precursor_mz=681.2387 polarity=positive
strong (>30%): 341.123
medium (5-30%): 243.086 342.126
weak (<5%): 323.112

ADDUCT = [2M+H]+
FORMULA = C15H15F3N4O2
INSTRUMENT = Bruker timsTOF Pro 2
COLLISION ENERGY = stepped 20/40/60 eV
CCS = 231.8
